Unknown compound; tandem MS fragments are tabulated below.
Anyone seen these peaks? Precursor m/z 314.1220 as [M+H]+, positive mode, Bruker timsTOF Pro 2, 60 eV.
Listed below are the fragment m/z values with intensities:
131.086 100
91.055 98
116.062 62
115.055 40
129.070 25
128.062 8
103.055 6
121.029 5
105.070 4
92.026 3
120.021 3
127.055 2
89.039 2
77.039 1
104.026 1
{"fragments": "131.086 C10H11+; 116.062 C9H8+; 91.055 C7H7+", "diagnostic_ions": "91.055 = benzyl/tropylium", "formula": "C18H19NO2S", "rdbe": "10", "groups": "amide; benzene ring", "smiles": "CS(=O)c1ccc(C(=O)NCc2ccc3c(c2)CCC3)cc1"}
